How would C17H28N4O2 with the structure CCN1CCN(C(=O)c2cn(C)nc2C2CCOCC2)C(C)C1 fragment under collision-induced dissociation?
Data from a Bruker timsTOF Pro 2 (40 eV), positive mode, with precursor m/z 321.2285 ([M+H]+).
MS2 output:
n	MZ	Height [%]	Ion
1	79.0555	4	C6H7+
2	95.0619	9	C5H7N2+
3	106.0661	23	C7H8N+
4	120.0821	4	C8H10N+
5	121.0772	16	C7H9N2+
6	123.0563	17	C6H7N2O+
7	123.0927	5	C7H11N2+
8	132.0694	12	C8H8N2+
9	137.0719	3	C7H9N2O+
10	137.1081	26	C8H13N2+
11	147.0924	100	C9H11N2+
12	149.0719	47	C8H9N2O+
13	151.0877	7	C8H11N2O+
14	165.1032	43	C9H13N2O+
15	175.0874	16	C10H11N2O+
16	193.0982	20	C10H13N2O2+
